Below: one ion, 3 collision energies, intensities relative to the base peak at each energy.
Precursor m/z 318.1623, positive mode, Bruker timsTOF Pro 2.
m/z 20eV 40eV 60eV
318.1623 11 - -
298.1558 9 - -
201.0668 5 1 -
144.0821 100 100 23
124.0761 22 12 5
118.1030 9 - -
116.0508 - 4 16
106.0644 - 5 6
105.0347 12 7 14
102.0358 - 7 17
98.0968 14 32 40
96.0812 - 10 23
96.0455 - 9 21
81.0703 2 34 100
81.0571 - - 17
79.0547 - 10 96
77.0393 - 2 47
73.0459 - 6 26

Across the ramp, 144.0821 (C7H11FNO+) is the base peak at the low end and 81.0703 (C6H9+) at the high end.
adduct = [M+H]+
fragments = 144.0821 C7H11FNO+, 124.0761 C7H10NO+, 116.0508 C5H7FNO+, 102.0358 C4H5FNO+, 98.0968 C6H12N+, 96.0812 C6H10N+, 81.0703 C6H9+, 81.0571 C5H7N+
formula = C17H20FN3O2
smiles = Cc1noc(-c2ccccc2)c1NC(=O)N1CCCC(C)(F)C1
